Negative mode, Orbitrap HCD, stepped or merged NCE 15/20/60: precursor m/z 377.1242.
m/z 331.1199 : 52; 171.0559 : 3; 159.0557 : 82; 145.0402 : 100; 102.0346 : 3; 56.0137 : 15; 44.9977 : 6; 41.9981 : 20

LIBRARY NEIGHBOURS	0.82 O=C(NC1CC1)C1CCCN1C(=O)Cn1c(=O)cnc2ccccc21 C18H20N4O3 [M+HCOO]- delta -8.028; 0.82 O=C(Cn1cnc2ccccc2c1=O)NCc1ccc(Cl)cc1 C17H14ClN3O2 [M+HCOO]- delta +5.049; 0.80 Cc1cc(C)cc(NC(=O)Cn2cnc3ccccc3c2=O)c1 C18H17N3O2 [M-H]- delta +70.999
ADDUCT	[M+HCOO]-
FORMULA	C19H16N4O2
SMILES	CC(Cc1nc(-c2ccccc2)no1)NC(=O)c1cccc(C#N)c1
